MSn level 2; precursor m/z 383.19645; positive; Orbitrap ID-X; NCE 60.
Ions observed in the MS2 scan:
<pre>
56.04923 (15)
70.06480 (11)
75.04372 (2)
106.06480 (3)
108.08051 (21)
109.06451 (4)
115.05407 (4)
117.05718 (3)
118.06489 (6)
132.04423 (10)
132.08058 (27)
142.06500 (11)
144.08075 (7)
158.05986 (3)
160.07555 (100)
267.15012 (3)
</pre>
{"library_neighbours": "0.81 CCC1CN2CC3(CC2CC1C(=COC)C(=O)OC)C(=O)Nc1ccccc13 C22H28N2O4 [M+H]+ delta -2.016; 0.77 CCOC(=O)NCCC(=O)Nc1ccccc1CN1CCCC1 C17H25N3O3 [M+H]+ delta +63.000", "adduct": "[M+H]+", "candidate_formulas": "C14H27F5N2O4 (+0.2 ppm), C22H26N2O4 (-0.2 ppm), C14H28ClFN6O3 (-1.0 ppm); 34 CHNOPSFCl formulas within 5 ppm", "formula": "C22H26N2O4", "class": "Organoheterocyclic compounds > Indolizidines", "np_class": "Alkaloids; Tryptophan alkaloids", "groups": "ester; lactam; methoxy; tertiary amine; benzene ring; piperidine; pyrrolidine", "smiles": "C=CC1CN2CCC3(C(=O)Nc4ccccc43)C2CC1C(=COC)C(=O)OC", "reported_from": "Uncaria rhynchophylla, Uncaria sinensis, Mitragyna speciosa, Uncaria longiflora, among others"}
